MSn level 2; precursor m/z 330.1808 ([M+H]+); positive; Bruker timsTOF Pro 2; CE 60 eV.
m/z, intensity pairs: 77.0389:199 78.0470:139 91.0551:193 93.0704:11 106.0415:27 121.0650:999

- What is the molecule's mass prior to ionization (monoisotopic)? 329.1739
- What's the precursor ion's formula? C18H24N3O3+
- Product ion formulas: 121.0650 C8H9O+; 91.0551 C7H7+; 78.0470 C6H6+; 77.0389 C6H5+
- The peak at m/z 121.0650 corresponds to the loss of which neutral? C10H15N3O2
- Peaks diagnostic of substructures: 121.0650 = methoxybenzyl, 91.0551 = benzyl/tropylium, 77.0389 = phenyl
- Which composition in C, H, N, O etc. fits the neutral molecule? C18H23N3O3
- Groups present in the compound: amide, methoxy, benzene ring, piperidine, pyrazole
- Resolved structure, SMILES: COc1ccc(COCC(=O)N2CCCC(c3ccn[nH]3)C2)cc1
